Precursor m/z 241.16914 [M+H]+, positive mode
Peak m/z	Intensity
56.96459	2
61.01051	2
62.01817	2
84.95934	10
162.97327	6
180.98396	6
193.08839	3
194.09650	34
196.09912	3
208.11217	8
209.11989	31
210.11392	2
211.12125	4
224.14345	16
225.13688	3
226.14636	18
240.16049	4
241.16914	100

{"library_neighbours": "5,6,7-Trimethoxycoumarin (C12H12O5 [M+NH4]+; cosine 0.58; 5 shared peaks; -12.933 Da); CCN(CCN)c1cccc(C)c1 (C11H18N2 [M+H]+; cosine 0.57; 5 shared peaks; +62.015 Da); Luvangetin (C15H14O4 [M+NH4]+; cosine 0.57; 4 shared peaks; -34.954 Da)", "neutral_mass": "240.1626", "formula": "C16H20N2", "fragments": "226.14636 C15H18N2+; 224.14345 C16H18N+; 209.11989 C15H15N+; 208.11217 C15H14N+; 194.09650 C14H12N+", "rdbe": "8", "class": "Benzenoids > Benzene and substituted derivatives > Biphenyls and derivatives", "smiles": "Cc1cc(-c2cc(C)c(N)c(C)c2)cc(C)c1N", "name": "3,3',5,5'-Tetramethylbenzidine", "instrument": "Orbitrap ID-X", "collision_energy": "merged NCE 20/45/60"}
